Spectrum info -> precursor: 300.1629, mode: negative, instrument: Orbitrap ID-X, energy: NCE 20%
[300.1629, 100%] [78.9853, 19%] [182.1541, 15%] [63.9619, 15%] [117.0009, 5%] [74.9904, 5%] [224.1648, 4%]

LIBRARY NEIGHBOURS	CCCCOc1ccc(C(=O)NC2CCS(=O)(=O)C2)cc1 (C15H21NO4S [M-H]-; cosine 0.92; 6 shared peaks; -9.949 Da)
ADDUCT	[M-H]-
FORMULA	C15H27NO3S
FRAGMENTS	182.1541 C11H20NO-; 78.9853 CH3O2S-; 63.9619 O2S-
SMILES	C1C(NC(=O)C2CCC(CCCC)CC2)CCS1(=O)=O
